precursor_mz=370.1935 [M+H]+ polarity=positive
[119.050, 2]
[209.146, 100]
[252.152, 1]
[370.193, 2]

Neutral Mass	369.1853
Candidate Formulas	C13H31N5O3S2 (-1.6 ppm), C11H25F2N9OS (-2.3 ppm), C21H24FN3O2 (+2.6 ppm), C14H21F2N9O (+6.8 ppm); 50 CHNOPSFCl formulas within 10 ppm
Formula	C21H24FN3O2
Precursor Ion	C21H25FN3O2+
Fragments	209.146 C12H18FN2+
Groups	tertiary amine, urea, benzene ring, aryl fluoride
Smiles	O=C(NC1COc2ccccc21)N1CCCN(Cc2ccc(F)cc2)CC1
Instrument	Bruker timsTOF Pro 2
Collision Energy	20 eV
Ccs	185.5
